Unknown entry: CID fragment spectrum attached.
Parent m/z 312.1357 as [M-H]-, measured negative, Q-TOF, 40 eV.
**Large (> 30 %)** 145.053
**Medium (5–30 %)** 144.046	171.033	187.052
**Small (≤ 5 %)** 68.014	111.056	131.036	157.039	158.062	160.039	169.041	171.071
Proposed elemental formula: C17H19N3O3. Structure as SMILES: CCOc1cccc2[nH]cc(CC(=O)NCCc3ccon3)c12.
